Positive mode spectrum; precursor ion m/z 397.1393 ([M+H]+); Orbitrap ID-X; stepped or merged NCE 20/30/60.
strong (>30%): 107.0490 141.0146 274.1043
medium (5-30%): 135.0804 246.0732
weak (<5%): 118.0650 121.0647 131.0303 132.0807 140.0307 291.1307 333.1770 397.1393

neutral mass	396.1319
formula	C19H22F2N2O3S
precursor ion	C19H23F2N2O3S+
groups	amide, sulfonamide, benzene ring, aryl fluoride
smiles	CC(CNS(=O)(=O)C(C)C)c1ccc(NC(=O)c2cc(F)cc(F)c2)cc1
